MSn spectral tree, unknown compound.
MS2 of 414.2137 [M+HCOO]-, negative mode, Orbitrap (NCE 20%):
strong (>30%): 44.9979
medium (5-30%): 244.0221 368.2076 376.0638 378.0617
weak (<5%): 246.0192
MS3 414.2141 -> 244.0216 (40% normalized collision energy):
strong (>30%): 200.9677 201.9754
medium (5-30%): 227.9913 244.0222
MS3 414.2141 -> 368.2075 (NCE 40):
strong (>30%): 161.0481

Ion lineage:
C21H28N5O4- -(CH2O2)-> C20H26N5O2-
Anyone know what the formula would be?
C20H27N5O2
What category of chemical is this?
Quinolones and derivatives
Structure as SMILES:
O=C1CCc2cc(OCCCCc3nnnn3C3CCCCC3)ccc2N1
Name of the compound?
cilostazol
